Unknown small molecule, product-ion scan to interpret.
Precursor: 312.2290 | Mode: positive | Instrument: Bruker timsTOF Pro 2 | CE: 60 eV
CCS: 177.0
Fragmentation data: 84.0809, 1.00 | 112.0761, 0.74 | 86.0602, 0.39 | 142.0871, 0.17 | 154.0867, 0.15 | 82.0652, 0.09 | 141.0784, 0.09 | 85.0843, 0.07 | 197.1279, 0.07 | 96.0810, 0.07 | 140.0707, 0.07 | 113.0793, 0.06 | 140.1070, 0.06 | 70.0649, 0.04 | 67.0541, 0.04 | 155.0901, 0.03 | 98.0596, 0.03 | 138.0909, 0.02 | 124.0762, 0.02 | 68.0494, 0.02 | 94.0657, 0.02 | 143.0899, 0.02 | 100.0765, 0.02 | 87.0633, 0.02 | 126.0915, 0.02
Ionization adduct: [M+H]+
Which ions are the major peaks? 197.1279 C10H17N2O2+, 154.0867 C8H12NO2+, 142.0871 C7H12NO2+, 141.0784 C7H11NO2+, 112.0761 C6H10NO+, 86.0602 C4H8NO+, 84.0809 C5H10N+, 82.0652 C5H8N+
Which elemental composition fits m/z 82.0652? C5H8N+
What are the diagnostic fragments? 70.0649 = pyrrolinium (proline/pyrrolidine immonium)
From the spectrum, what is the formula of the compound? C16H29N3O3
Resolved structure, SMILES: CC1CN(CC2CCCN2C(=O)C2CNCCO2)CC(C)O1
